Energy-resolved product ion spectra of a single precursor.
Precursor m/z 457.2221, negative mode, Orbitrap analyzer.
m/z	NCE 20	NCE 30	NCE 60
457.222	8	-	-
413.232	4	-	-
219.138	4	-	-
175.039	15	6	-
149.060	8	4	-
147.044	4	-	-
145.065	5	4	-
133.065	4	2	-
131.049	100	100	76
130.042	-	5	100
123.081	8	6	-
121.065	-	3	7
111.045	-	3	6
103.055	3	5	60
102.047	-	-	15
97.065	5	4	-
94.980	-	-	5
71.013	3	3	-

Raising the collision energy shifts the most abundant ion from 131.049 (C9H7O-) to 130.042 (C9H6O-).
{"adduct": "[M-H]-", "formula": "C26H34O7", "name": "fumagillin", "smiles": "COC1C(OC(=O)C=CC=CC=CC=CC(=O)O)CCC2(CO2)C1C1(C)OC1CC=C(C)C", "main_family": "Trichocomaceae"}
